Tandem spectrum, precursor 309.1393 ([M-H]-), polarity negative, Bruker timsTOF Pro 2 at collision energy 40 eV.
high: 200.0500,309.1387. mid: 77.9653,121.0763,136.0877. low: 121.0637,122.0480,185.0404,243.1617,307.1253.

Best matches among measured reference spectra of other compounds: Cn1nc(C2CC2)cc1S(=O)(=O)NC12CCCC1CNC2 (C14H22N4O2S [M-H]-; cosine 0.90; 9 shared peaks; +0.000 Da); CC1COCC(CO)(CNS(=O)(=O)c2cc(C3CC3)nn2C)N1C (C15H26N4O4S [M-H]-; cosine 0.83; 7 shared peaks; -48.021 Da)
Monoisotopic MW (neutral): 310.1463
MolecularFormula: C14H22N4O2S
Formula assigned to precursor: C14H21N4O2S-
Peak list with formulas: 200.0500 C7H10N3O2S-; 121.0763 C7H9N2-; 77.9653 NO2S-
What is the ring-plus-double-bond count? 6
What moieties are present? secondary amine; sulfonamide; pyrrolidine; pyrazole
Structure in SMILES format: Cn1nc(C2CC2)cc1S(=O)(=O)NC12CCCC1NCC2
